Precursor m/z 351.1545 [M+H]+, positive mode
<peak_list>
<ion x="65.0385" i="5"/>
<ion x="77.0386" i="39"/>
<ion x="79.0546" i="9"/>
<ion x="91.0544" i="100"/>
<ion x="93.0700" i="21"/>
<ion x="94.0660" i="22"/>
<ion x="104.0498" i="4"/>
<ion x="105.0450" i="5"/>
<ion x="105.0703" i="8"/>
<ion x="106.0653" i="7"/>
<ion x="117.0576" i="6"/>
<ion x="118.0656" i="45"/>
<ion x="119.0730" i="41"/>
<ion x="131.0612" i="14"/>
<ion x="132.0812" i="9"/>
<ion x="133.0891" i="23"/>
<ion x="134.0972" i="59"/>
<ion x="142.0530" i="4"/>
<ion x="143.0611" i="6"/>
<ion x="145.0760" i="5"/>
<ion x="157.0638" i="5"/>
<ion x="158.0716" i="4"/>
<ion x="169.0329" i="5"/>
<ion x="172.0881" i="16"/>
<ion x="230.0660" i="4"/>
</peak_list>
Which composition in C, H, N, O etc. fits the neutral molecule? C16H17F3N6
Top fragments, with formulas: 134.0972 C9H12N+; 118.0656 C8H8N+; 91.0544 C7H7+
Proposed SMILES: CN(C)c1cccc(CN(C)c2nc(C(F)(F)F)nc3[nH]cnc23)c1
Which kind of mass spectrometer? Bruker timsTOF Pro 2
CE: 60 eV
CCS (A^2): 175.8
